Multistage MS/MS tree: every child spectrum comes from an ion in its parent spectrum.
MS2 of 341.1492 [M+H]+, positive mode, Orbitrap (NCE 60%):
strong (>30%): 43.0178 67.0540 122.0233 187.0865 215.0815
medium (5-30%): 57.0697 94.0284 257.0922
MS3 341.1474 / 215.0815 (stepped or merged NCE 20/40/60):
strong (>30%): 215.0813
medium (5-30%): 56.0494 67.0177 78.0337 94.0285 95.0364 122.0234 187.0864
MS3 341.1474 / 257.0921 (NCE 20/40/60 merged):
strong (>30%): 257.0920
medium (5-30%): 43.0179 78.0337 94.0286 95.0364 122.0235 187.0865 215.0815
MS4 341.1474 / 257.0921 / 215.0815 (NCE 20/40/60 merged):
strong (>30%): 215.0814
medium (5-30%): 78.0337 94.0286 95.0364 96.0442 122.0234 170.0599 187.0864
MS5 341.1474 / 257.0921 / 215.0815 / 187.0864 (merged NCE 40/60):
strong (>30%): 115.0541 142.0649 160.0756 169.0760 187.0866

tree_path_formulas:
C19H21N2O4+, minus C7H10O2 gives C12H11N2O2+
C19H21N2O4+, minus C5H8O gives C14H13N2O3+, minus C2H2O gives C12H11N2O2+, minus CO gives C11H11N2O+
Formula: C19H20N2O4
Smiles: CC(=O)c1ccc(NC(=O)c2ccnc(OC3CCOCC3)c2)cc1
